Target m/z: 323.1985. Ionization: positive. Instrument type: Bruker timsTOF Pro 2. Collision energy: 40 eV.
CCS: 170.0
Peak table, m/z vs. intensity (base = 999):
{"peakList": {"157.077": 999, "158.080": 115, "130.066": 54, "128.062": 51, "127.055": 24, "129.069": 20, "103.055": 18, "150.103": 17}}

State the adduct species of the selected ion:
[M+H]+
Proposed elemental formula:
C18H22N6
Substructures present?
secondary amine; benzene ring; pyrazole
Compound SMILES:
CCc1nc2n(n1)CC(NCc1ccc(-n3cccn3)cc1)CC2
Which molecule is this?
2-ethyl-N-{[4-(1H-pyrazol-1-yl)phenyl]methyl}-5H,6H,7H,8H-[1,2,4]triazolo[1,5-a]pyridin-6-amine
